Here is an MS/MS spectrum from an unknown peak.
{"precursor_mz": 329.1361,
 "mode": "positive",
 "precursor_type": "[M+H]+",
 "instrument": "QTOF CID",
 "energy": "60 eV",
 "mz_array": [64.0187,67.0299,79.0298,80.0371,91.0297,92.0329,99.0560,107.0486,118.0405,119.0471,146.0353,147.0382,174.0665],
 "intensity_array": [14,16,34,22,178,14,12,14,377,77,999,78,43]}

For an [M+H]+ ion, the uncharged species has mass 329.1361 - 1.0073 = 328.1288 Da.
formula_candidates=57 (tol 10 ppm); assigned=C15H16N6O3; error=+1.3 ppm; rdbe=11
Annotated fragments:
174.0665 C9H8N3O+, loss of C6H9N3O2
146.0353 C7H4N3O+, loss of C8H13N3O2
118.0405 C6H4N3+, loss of C9H13N3O3
91.0297 C5H3N2+, loss of C10H14N4O3
79.0298 C4H3N2+, loss of C11H14N4O3
Answer: C15H16N6O3, Cn1cc(OC2COCC2NC(=O)c2cnn3ccncc23)cn1
